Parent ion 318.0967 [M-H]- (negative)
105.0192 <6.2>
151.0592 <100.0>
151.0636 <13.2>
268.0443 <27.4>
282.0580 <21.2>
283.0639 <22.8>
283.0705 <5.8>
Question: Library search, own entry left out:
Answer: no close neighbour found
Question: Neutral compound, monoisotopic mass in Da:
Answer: 319.1042
Question: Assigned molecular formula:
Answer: C17H18FNO2S
Question: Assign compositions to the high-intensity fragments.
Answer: 283.0705 C16H13NO2S-, 282.0580 C16H12NO2S-, 268.0443 C15H10NO2S-, 151.0636 C8H9NO2-, 151.0592 C9H11S-
Question: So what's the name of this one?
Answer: N-(2-fluoro-6-methoxyphenyl)-5-methyl-4,5,6,7-tetrahydro-1-benzothiophene-2-carboxamide
Question: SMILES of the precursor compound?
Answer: COc1cccc(F)c1NC(=O)c1cc2c(s1)CCC(C)C2
Question: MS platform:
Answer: Bruker timsTOF Pro 2
Question: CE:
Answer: 40 eV
Question: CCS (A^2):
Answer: 180.8
